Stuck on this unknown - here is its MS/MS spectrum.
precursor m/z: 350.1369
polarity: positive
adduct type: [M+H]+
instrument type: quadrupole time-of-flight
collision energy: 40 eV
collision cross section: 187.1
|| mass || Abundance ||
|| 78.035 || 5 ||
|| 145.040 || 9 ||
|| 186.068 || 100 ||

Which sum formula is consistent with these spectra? C17H15N7O2
What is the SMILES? c1cc(-c2nnc(NC(=O)c3cnn(-c4ccccn4)c3C)[nH]2)oc1C
